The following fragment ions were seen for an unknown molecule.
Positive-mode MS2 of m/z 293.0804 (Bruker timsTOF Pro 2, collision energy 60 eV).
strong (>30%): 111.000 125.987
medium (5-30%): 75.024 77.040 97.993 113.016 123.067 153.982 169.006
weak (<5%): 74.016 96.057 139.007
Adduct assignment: [M+H]+. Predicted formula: C13H13ClN4O2. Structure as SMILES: COc1ccc(Cl)cc1C(=O)N1CCn2cnnc2C1.
